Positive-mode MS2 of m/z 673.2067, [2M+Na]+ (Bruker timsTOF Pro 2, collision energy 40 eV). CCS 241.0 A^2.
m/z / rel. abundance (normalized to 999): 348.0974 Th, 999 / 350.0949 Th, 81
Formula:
C16H20ClNO4
Annotated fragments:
348.0974 C16H20ClNNaO4+
